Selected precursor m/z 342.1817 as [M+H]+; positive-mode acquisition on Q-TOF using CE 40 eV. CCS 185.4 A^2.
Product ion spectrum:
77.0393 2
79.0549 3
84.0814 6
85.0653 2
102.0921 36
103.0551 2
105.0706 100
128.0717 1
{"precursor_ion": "C19H24N3O3+", "diagnostic_ions": "77.0393 = phenyl", "formula": "C19H23N3O3", "rdbe": "10", "groups": "alcohol, urea, benzene ring, pyridine, pyrrolidine", "smiles": "O=c1c(NC(=O)N2CCCC2CO)cccn1Cc1ccc(C)cc1"}
